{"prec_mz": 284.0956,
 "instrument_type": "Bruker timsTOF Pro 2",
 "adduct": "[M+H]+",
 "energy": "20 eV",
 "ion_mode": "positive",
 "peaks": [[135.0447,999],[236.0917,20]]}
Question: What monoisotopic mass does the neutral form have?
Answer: 283.0878
Question: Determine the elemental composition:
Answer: C13H17NO4S
Question: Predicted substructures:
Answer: carboxylic acid, amide, methoxy, thioether, benzene ring
Question: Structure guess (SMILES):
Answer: COc1ccccc1C(=O)NC(CCSC)C(=O)O
